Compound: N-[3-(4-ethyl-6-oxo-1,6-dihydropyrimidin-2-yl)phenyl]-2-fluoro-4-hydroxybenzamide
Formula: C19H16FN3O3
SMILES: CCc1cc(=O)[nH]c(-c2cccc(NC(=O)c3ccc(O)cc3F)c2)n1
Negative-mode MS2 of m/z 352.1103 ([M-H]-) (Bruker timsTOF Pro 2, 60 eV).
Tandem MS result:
<peaks>
111.025(1.00) (C6H4FO-)
199.076(0.49)
214.099(0.30)
117.046(0.28)
225.055(0.26)
91.020(0.20)
235.051(0.13)
240.078(0.13) (C13H10N3O2-)
90.035(0.07) (C6H4N-)
207.054(0.04)
206.048(0.04)
207.059(0.04)
</peaks>
CCS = 178.3
